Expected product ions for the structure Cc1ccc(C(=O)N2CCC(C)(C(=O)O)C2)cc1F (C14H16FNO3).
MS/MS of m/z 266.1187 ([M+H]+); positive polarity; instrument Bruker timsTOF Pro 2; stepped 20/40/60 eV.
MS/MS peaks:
strong (over 30%): m/z 137.041; 109.046
medium (5 to 30%): m/z 266.119; 220.114; 83.030
weak (up to 5%): m/z 84.081
CCS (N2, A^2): 158.7
